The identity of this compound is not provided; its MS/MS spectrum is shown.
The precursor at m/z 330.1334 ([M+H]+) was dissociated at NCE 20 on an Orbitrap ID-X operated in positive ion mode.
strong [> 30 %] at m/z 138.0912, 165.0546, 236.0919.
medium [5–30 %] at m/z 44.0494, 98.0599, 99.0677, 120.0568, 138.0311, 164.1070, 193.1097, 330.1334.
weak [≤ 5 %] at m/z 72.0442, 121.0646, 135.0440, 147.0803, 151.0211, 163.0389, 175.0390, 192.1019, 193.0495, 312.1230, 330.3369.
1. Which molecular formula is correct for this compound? C18H19NO5
2. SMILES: CC(Oc1ccc2c(c1)OCO2)C(=O)NCCOc1ccccc1
